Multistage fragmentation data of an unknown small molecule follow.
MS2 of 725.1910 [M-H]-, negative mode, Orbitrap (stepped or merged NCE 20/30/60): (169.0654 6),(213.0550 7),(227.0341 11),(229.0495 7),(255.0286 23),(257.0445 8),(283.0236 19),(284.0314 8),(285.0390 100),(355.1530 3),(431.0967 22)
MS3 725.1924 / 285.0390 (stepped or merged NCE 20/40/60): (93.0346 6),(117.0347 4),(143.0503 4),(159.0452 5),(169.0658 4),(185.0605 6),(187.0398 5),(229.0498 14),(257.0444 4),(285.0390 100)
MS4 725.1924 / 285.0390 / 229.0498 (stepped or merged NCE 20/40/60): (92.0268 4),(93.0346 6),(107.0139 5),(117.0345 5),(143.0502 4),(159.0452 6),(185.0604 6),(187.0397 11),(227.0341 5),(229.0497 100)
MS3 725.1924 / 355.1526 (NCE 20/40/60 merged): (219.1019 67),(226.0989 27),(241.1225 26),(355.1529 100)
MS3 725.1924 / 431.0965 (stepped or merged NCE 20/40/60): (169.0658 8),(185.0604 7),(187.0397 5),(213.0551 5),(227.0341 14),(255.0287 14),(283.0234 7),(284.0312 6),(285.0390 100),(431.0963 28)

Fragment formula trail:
C32H37O19-, minus C17H28O13 gives C15H9O6-, minus C2O2 gives C13H9O4-
C32H37O19-, minus C11H18O9 gives C21H19O10-
Formula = C32H38O19
Class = Flavonoid glycosides
Smiles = C1(C)OC(Oc2cc(O)c3c(=O)c(OC4OC(CO)C(OC5OC(CO)C(O)C(O)C5O)C4O)c(-c4ccc(O)cc4)oc3c2)C(O)C(O)C1O
